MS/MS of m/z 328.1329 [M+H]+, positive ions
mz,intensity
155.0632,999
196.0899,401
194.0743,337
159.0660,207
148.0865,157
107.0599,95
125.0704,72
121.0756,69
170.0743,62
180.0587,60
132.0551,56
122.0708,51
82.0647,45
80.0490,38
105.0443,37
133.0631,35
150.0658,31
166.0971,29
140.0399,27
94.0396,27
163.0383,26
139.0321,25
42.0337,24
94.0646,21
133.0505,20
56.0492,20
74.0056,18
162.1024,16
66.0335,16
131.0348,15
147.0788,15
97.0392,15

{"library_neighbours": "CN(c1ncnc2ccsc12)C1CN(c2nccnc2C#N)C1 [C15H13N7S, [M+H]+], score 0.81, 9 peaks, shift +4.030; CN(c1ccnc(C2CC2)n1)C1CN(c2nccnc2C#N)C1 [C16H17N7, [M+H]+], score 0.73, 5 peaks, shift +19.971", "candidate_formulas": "C14H18F5NO2 (-0.4 ppm), C15H17N7S (-3.0 ppm), C10H20F2N5O3P (-4.8 ppm); 27 CHNOPSFCl formulas within 5 ppm", "formula": "C15H17N7S", "precursor_ion": "C15H18N7S+", "name": "3-(3-{methyl[6-methyl-2-(methylsulfanyl)pyrimidin-4-yl]amino}azetidin-1-yl)pyrazine-2-carbonitrile", "smiles": "CSc1nc(C)cc(N(C)C2CN(c3nccnc3C#N)C2)n1", "instrument": "Orbitrap ID-X", "collision_energy": "60% (normalized)"}
